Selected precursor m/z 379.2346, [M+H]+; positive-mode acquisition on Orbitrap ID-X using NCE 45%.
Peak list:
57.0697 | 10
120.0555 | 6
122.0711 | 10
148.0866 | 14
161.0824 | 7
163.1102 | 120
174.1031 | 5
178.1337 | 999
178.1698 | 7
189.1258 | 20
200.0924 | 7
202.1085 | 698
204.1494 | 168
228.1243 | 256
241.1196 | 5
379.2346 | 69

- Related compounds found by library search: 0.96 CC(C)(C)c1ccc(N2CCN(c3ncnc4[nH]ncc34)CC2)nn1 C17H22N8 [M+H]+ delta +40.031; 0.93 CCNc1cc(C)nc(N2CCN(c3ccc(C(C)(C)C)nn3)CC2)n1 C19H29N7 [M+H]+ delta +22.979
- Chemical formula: C20H26N8
- Precursor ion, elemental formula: C20H27N8+
- What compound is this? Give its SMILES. Cc1ccn(-c2ccc(N3CCN(c4ccc(C(C)(C)C)nn4)CC3)nn2)n1
